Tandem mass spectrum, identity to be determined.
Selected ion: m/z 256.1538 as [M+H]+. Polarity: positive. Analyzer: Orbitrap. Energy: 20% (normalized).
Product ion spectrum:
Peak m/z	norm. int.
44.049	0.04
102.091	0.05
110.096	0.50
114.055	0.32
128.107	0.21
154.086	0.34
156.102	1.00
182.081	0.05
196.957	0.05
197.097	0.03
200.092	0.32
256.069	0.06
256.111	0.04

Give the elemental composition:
C13H21NO4
Molecular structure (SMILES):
C=CCC1(C(=O)O)CCCN1C(=O)OC(C)(C)C
